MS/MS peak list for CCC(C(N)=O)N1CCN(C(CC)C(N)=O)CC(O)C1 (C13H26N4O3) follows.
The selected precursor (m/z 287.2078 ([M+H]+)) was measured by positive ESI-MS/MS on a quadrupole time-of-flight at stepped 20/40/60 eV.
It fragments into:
(287.2080 1.00) = C13H27N4O3+, (269.1976 0.15) = C13H25N4O2+, (242.1867 0.70) = C12H24N3O2+, (197.1657 0.16) = C11H21N2O+, (186.1604 0.13) = C9H20N3O+
(169.1705 0.12) = C10H21N2+, (156.1262 0.14) = C8H16N2O+, (129.1030 0.18) = C6H13N2O+, (122.0967 0.11) = C8H12N+, (98.0967 0.17) = C6H12N+
(84.0810 0.21) = C5H10N+
